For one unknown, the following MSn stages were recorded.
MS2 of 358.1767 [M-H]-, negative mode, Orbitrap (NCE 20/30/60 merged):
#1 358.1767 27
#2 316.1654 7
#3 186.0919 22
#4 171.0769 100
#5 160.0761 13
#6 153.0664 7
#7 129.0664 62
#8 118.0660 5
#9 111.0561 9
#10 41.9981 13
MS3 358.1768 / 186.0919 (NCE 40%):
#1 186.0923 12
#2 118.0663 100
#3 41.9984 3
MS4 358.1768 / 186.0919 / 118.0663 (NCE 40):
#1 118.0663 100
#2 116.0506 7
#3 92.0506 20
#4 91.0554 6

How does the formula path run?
C19H24N3O4-, minus C7H12N2O3 gives C12H12NO-, minus C4H4O gives C8H8N-
So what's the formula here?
C19H25N3O4
Annotation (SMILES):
CC(=O)N1CC(O)CC1C(=O)NC(C)c1ccc(NC(=O)C2CC2)cc1
